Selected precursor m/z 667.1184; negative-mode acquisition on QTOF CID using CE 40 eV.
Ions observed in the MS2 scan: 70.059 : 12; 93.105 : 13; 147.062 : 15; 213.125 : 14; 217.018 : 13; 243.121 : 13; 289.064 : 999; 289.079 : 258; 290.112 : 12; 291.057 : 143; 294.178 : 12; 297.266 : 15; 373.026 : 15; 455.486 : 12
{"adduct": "[2M-H]-", "formula": "C15H14N2O5S", "precursor_ion": "C30H27N4O10S2-", "groups": "carboxylic acid, amide, benzene ring, thiazole", "smiles": "CC(NC(=O)c1ccc2c(c1)OCCO2)c1ncc(C(=O)O)s1"}
